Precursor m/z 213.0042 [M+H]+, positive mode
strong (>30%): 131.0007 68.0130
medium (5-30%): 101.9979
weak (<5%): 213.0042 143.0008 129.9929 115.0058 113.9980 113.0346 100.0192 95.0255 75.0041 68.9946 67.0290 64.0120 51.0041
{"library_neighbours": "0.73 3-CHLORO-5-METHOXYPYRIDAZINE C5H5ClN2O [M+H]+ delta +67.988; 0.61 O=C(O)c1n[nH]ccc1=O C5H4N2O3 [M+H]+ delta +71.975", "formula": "C6H4ClF3N2O", "fragments": "131.0007 C4H4ClN2O+, 129.9929 C4H3ClN2O+, 101.9979 C3H3ClN2+", "smiles": "FC(F)(F)COc1cnnc(Cl)c1", "name": "3-Chloro-5-(2,2,2-trifluoroethoxy)pyridazine", "instrument": "Orbitrap ID-X", "collision_energy": "60% (normalized)"}
